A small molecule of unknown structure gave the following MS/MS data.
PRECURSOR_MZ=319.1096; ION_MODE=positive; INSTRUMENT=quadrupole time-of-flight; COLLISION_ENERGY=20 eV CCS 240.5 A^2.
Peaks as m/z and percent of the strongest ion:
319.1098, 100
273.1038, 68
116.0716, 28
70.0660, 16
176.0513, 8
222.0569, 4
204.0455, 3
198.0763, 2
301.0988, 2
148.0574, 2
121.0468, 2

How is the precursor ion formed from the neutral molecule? [M+H]+
Losses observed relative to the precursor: CH2O2 (formic acid (or H2O + CO)) to 273.1038
Neutral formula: C16H15FN2O4
Structure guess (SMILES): Fc1ccc(-c2nc(CC(=O)N3CCCC3C(=O)O)co2)cc1
